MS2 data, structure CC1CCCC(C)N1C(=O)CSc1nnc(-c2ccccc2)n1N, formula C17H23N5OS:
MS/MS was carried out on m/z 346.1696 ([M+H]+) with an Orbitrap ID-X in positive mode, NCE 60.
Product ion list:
<peak_mz>69.0698 103.0541 104.0494 105.0334 112.1120 131.0603 161.0821 233.0493</peak_mz>
<relInt>21 19 37 22 100 64 17 35</relInt>
<ann>"C5H9+" "" "C7H6N+" "C7H5O+" "C7H14N+" "" "C8H9N4+" "C10H9N4OS+"</ann>
